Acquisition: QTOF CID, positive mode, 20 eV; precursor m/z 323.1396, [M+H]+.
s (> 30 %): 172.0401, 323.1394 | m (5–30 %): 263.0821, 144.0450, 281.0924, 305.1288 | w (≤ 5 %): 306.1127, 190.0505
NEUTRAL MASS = 322.1317
FORMULA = C19H18N2O3
PRECURSOR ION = C19H19N2O3+
FRAGMENTS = 305.1288 C19H17N2O2+, 281.0924 C16H13N2O3+, 263.0821 C16H11N2O2+, 172.0401 C10H6NO2+, 144.0450 C9H6NO+
NEUTRAL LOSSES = H2O (water) to 305.1288, C3H6 (propene) to 281.0924
SMILES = CCCOc1ccccc1NC(=O)c1cc2ccccc2c(=O)[nH]1
